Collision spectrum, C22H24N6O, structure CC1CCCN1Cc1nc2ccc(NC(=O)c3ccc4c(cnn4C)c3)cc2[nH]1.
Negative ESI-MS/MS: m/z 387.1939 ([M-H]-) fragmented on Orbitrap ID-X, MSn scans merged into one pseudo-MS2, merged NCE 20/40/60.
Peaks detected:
mz <- c(387.1920, 144.0565, 302.1035, 172.0514, 118.0410, 65.0143, 145.0644, 91.0300, 41.9983, 303.1113, 129.0457, 171.0436, 117.0457, 77.0144, 50.0034, 40.0190)
intensity <- c(100, 83, 33, 33, 25, 9, 9, 7, 7, 6, 5, 5, 4, 4, 3, 2)
annotation <- c("C22H23N6O-", "C8H6N3-", "C17H12N5O-", "C9H6N3O-", NA, NA, "C8H7N3-", NA, "CNO-", "C17H13N5O-", "C8H5N2-", NA, "C7H5N2-", NA, NA, "C2H2N-")
